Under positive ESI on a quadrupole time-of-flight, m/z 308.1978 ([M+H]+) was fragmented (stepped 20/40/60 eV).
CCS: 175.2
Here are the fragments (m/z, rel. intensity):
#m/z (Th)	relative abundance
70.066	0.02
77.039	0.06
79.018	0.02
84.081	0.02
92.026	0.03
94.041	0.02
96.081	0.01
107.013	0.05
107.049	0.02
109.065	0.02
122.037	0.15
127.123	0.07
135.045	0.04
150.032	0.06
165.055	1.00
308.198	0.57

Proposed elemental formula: C16H25N3O3. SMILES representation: COc1ccc(C(=O)NCC2CN(C)CCN2C)c(OC)c1.
